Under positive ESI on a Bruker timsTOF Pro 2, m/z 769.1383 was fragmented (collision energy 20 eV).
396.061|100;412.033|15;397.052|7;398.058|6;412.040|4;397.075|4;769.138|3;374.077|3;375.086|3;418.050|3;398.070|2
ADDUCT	[2M+Na]+
FORMULA	C15H17F2N3O2S2
